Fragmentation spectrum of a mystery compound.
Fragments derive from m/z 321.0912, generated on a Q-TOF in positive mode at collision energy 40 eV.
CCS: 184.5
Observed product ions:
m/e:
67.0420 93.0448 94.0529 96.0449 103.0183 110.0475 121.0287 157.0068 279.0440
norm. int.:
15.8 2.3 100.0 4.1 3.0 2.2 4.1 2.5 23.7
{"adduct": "[M+H]+", "formula": "C15H16N2O4S", "smiles": "CCCOC(=O)c1ccc(S(=O)(=O)Nc2ccncc2)cc1"}
